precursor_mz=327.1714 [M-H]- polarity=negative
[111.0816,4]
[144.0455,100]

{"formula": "C19H24N2O3", "smiles": "CC1CCCCC1OCCNC(=O)c1cc2ccccc2c(=O)[nH]1", "instrument": "Bruker timsTOF Pro 2", "collision_energy": "40 eV", "ccs": "192.7"}
